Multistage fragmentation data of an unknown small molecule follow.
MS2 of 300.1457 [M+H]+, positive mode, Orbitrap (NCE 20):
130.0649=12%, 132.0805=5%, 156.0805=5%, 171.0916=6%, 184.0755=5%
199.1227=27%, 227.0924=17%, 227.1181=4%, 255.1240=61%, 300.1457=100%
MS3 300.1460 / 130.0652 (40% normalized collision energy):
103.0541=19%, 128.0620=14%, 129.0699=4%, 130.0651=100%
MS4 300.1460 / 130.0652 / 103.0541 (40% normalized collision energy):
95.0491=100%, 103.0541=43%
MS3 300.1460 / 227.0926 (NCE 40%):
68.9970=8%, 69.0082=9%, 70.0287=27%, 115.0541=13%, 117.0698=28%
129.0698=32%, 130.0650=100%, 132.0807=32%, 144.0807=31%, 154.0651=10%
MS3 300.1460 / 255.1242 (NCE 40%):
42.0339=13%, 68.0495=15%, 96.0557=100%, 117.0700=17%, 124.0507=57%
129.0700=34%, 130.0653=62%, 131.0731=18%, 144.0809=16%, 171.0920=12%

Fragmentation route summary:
C15H18N5O2+, minus C6H10N4O2 gives C9H8N+, minus CHN gives C8H7+
C15H18N5O2+, minus C3H7NO gives C12H11N4O+
C15H18N5O2+, minus CH3NO gives C14H15N4O+
Elemental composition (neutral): C15H17N5O2. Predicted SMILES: CCn1nncc1C(=O)N1Cc2ccccc2CC1C(N)=O.
